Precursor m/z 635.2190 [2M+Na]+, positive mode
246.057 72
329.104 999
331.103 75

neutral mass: 306.1150
formula: C14H18N4O2S
fragments: 329.104 C14H18N4NaO2S+
smiles: c1cccc(CN(C)C(=O)CSc2nncn2C)c1OC
instrument: Bruker timsTOF Pro 2
collision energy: stepped 20/40/60 eV
ccs: 247.5
